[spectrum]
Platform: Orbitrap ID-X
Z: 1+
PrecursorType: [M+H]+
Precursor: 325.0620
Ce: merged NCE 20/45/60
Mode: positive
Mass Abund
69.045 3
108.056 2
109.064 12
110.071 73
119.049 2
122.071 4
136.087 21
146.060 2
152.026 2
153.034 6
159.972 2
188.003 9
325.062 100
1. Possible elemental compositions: C14H14Cl2N4O (+0.8 ppm), C19H13ClO3 (-1.8 ppm), C12H13ClN6OS (-4.0 ppm), C9H16N4O5S2 (-4.6 ppm), C13H18Cl2O5 (+4.9 ppm); 51 CHNOPSFCl formulas within 5 ppm
2. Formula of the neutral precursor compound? C14H14Cl2N4O
3. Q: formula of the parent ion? C14H15Cl2N4O+
4. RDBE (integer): 9
5. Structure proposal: c1(Cl)ccc(Cl)c(NC(=O)C(C)N2CCn3ccnc32)c1
